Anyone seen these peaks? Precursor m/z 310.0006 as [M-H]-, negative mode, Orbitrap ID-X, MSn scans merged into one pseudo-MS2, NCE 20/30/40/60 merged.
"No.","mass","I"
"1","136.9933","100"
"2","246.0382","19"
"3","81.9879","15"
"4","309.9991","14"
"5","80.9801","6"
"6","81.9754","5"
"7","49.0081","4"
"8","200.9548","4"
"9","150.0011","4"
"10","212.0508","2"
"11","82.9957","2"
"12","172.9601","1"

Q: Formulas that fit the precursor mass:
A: C9H11Cl2N3O5 (+1.0 ppm), C13H10FNO3S2 (-2.4 ppm), C9H7ClN7O2P (-2.8 ppm); 37 CHNOPSFCl formulas within 5 ppm
Q: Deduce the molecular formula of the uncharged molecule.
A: C13H10FNO3S2
Q: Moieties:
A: ketone; sulfonamide; benzene ring; thiophene; aryl fluoride
Q: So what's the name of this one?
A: 1-(3-fluorobenzyl)-1H-thieno[3,2-c][1,2]thiazin-4(3H)-one 2,2-dioxide
Q: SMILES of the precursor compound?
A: O=C1CS(=O)(=O)N(Cc2cccc(F)c2)c2ccsc21
